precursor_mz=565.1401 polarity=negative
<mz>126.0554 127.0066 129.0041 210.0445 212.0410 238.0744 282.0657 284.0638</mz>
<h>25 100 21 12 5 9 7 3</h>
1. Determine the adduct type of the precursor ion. [2M-H]-
2. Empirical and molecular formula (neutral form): C12H14ClN3O3
3. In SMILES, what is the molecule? O=C(CN1CCCC1C(=O)O)Nc1ccc(Cl)cn1
4. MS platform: Bruker timsTOF Pro 2
5. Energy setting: 60 eV
